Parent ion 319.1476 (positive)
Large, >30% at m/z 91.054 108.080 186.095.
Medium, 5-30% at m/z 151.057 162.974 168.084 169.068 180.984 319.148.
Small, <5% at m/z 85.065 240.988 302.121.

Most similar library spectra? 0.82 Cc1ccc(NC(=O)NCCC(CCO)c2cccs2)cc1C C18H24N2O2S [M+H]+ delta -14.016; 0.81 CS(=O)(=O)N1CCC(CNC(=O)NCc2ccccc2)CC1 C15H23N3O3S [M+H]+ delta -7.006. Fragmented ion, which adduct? [M+H]+. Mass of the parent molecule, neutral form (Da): 318.1402. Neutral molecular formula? C17H22N2O2S. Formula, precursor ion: C17H23N2O2S+. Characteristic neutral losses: H3N (ammonia) to 302.121. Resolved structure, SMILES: O=C(NCCC(CCO)c1cccs1)NCc1ccccc1. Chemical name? 1-benzyl-3-(5-hydroxy-3-(thiophen-2-yl)pentyl)urea. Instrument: Orbitrap ID-X. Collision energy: NCE 20.
